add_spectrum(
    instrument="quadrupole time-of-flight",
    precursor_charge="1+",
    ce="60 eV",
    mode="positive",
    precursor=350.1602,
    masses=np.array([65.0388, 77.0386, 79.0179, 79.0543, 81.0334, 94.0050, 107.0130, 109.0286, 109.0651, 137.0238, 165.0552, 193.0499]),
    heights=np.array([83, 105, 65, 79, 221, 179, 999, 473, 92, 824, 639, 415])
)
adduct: [M+H]+
precursor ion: C18H24NO6+
formula: C18H23NO6
groups: ester, amide, methoxy, benzene ring, piperidine
smiles: COc1cc(C(=O)OCC(=O)N2CCC(C)CC2)cc2c1OCCO2
